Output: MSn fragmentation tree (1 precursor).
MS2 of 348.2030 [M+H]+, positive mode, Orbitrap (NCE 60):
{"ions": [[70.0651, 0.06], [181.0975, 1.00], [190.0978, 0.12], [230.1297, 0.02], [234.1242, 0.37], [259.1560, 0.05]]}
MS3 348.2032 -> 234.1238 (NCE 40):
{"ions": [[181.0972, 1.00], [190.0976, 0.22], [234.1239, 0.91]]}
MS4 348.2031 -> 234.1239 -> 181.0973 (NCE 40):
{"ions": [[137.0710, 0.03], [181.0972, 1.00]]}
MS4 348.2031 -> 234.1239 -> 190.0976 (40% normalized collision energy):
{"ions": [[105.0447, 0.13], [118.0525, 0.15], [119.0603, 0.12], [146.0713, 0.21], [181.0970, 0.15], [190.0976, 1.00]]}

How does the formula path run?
C17H26N5O3+ -(C5H10N2O)-> C12H16N3O2+ -(C3H3N)-> C9H13N2O2+
C17H26N5O3+ -(C5H10N2O)-> C12H16N3O2+ -(C2H4O)-> C10H12N3O+
Formula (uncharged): C17H25N5O3
What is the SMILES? CCNC(=O)N1CCN(C(=O)c2cc(N3CCOCC3)ccn2)CC1
